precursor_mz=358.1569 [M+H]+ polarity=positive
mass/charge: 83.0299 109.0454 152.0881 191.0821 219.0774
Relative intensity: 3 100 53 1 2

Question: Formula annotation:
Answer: C19H20FN3O3
Question: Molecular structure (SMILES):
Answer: COc1ccc(OCc2noc(CN(C)Cc3ccc(F)cc3)n2)cc1
Question: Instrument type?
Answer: Bruker timsTOF Pro 2
Question: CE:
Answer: 20/40/60 eV combined
Question: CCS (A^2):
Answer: 181.5
